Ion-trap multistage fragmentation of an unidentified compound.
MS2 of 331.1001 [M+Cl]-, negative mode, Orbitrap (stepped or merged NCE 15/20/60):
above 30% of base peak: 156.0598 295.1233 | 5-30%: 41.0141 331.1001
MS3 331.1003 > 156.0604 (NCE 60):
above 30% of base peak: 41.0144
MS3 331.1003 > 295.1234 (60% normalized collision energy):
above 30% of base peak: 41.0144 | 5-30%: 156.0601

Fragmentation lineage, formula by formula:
C13H20ClN4O2S- -(C7H10ClNO2)-> C6H10N3S-
C13H20ClN4O2S- -(ClH)-> C13H19N4O2S-
formula: C13H20N4O2S
smiles: CC(C)(C)c1nsc(NC(=O)NC2C=CC(CO)C2)n1
